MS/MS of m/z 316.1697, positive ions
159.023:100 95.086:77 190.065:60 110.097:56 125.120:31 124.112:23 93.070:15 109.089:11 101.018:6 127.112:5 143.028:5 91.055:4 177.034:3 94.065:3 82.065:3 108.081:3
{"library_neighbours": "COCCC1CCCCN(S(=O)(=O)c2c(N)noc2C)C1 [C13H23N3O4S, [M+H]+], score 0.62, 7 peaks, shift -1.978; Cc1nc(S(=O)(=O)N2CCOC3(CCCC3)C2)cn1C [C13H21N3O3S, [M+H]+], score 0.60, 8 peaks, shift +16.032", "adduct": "[M+H]+", "neutral_mass": "315.1617", "formula": "C14H25N3O3S", "precursor_ion": "C14H26N3O3S+", "fragments": "143.028 C5H7N2OS+; 127.112 C8H15O+; 125.120 C8H15N+; 124.112 C8H14N+; 110.097 C7H12N+; 101.018 C3H5N2S+; 95.086 C7H11+; 93.070 C7H9+", "smiles": "COC1(C)CC(N(C)S(=O)(=O)c2cn(C)c(C)n2)C1(C)C", "instrument": "Bruker timsTOF Pro 2", "collision_energy": "40 eV"}
